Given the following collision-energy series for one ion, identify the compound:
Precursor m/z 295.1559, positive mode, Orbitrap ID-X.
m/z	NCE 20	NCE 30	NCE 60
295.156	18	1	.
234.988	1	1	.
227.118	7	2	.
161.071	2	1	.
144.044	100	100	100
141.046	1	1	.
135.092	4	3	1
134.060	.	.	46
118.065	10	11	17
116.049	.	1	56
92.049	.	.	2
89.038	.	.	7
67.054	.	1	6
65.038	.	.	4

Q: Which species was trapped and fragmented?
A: [M+H]+
Q: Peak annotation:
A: 144.044 C9H6NO+; 118.065 C8H8N+; 116.049 C8H6N+
Q: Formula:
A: C17H18N4O
Q: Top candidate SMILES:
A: O=C(NC1CC(Cn2cccn2)C1)c1cc2ccccn2c1
